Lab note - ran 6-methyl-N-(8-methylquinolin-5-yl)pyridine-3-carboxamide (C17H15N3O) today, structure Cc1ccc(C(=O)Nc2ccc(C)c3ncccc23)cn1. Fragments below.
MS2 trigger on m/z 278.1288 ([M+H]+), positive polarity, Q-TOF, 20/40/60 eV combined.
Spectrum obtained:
278.130; I=100 = C17H16N3O+ / 158.084; I=30 = C10H10N2+ / 157.077; I=24 = C10H9N2+ / 92.050; I=18 = C6H6N+ / 160.076; I=13 / 130.066; I=11 = C9H8N+ /
120.045; I=11 = C7H6NO+
